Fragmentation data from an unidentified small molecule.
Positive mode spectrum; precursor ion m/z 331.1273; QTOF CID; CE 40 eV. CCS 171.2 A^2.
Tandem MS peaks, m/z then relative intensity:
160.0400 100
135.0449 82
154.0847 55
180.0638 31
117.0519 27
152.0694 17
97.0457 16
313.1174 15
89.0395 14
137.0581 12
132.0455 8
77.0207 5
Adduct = [M+H]+
Formula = C15H17F3N2O3
Name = 3-({[(3R)-3-(trifluoromethyl)piperidine-1-carbonyl]amino}methyl)benzoic acid
Smiles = O=C(O)c1cccc(CNC(=O)N2CCCC(C(F)(F)F)C2)c1
